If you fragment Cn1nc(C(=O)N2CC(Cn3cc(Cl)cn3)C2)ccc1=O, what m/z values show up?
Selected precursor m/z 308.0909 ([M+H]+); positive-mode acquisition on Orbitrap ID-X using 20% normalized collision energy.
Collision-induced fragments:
(173.047, 2); (187.086, 2); (206.093, 14) C10H12N3O2+; (308.091, 100) C13H15ClN5O2+
